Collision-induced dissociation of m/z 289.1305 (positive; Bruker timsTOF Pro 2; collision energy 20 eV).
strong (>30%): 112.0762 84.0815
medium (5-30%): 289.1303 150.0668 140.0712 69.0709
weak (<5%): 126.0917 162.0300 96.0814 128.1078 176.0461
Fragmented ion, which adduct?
[M+H]+
Molecule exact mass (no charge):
288.1222
Deduce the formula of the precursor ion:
C14H17N4O3+
Diagnostic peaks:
84.0815 = tetrahydropyridinium (piperidine type)
Provide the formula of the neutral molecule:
C14H16N4O3
Top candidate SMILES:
c1(OC)ncccc1-c1noc(C2(C)CCCNC2=O)n1
Can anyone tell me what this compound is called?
3-[3-(2-methoxypyridin-3-yl)-1,2,4-oxadiazol-5-yl]-3-methylpiperidin-2-one
